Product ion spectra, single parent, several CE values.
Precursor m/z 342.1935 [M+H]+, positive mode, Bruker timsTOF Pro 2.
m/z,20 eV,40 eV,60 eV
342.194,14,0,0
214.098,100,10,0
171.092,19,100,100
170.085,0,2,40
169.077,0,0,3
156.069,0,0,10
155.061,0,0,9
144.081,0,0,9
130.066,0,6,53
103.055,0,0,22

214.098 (C12H12N3O+) rules the low-energy spectrum, and 171.092 (C11H11N2+) rules the high-energy one.
Question: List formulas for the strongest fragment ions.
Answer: 214.098 C12H12N3O+; 171.092 C11H11N2+; 170.085 C11H10N2+; 156.069 C10H8N2+
Question: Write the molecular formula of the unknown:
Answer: C18H23N5O2
Question: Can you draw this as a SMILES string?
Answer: CC(=O)N1CCN(C(=O)NC(c2ccccc2)c2nccn2C)CC1
